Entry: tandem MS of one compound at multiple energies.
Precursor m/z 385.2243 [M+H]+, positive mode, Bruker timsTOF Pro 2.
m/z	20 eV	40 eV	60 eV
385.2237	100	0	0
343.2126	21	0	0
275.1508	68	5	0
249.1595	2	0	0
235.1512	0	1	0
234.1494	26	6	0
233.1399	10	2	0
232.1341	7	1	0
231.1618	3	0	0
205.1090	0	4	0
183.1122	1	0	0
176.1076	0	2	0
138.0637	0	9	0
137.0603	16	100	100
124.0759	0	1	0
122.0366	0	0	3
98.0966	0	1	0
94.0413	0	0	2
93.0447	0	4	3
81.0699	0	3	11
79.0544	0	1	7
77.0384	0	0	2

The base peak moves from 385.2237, C21H29N4O3+, at the lowest energy to 137.0603, C8H9O2+, at the highest.
1. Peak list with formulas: 343.2126 C19H27N4O2+; 275.1508 C14H19N4O2+; 234.1494 C14H20NO2+; 137.0603 C8H9O2+; 81.0699 C6H9+
2. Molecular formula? C21H28N4O3
3. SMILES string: CCc1oc(C(=O)N2CCCC(N(Cc3cncnc3)C(C)=O)CC2)cc1C
